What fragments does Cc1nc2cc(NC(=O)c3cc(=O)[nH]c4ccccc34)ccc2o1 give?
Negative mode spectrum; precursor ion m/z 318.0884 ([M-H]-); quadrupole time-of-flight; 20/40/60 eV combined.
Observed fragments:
Strong [>30%]:
144.0461 [C9H6NO-] / 318.0867 [C18H12N3O3-]
Medium [5-30%]:
116.0516 [C8H6N-] / 173.0355 [C9H5N2O2-]
Ion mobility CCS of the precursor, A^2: 186.8
